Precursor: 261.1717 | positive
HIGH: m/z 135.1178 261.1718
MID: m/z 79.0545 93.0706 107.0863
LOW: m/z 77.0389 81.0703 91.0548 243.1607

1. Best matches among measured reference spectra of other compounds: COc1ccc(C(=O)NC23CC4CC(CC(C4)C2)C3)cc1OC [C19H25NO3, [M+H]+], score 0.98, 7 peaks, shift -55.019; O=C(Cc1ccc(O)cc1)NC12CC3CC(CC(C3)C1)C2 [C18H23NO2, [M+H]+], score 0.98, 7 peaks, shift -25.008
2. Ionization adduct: [M+H]+
3. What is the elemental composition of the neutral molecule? C14H20N4O
4. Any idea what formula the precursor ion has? C14H21N4O+
5. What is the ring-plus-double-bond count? 7
6. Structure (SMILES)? O=C(NCc1nnc[nH]1)C12CC3CC(CC(C3)C1)C2
7. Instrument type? Bruker timsTOF Pro 2
8. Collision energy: stepped 20/40/60 eV
9. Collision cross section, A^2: 165.6
